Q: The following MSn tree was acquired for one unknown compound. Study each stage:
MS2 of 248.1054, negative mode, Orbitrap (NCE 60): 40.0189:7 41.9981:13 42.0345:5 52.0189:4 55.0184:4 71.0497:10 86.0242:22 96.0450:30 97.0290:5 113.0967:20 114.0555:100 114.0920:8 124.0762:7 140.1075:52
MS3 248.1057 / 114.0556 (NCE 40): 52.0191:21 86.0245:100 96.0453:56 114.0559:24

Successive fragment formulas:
C11H19ClNO3-, minus C6H11ClO gives C5H8NO2-
Question: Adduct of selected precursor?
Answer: [M+Cl]-
Question: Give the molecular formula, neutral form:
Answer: C11H19NO3
Question: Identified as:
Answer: 1-(2,3-dimethylbutanamido)cyclobutane-1-carboxylic acid
Question: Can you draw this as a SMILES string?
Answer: CC(C)C(C)C(=O)NC1(C(=O)O)CCC1
